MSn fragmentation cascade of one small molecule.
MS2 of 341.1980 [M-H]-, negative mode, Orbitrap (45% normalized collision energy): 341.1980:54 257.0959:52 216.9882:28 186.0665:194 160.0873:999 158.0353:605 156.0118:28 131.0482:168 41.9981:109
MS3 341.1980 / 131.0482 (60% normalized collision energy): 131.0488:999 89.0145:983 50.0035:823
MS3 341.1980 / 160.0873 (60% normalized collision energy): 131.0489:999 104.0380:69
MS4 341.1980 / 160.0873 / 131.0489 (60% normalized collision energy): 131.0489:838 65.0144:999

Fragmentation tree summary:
C19H25N4O2-, minus C12H20NO2 gives C7H5N3-
C19H25N4O2-, minus C10H15NO2 gives C9H10N3-, minus C2H5 gives C7H5N3-
Question: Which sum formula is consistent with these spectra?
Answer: C19H26N4O2
Question: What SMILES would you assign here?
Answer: CCn1ncc2ccc(NC(=O)N3CCCC3C3CCOCC3)cc21
